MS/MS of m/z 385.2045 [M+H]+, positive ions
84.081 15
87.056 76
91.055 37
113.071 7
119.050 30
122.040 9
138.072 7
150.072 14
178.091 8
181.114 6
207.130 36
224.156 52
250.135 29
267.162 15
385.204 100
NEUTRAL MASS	384.1962
FORMULA	C21H25FN4O2
DIAGNOSTIC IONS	91.055 = benzyl/tropylium
SMILES	O=C(NCCN1CCN(c2ccc(F)cc2)CC1)NC1COc2ccccc21
INSTRUMENT	Bruker timsTOF Pro 2
COLLISION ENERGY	stepped 20/40/60 eV
CCS	197.8
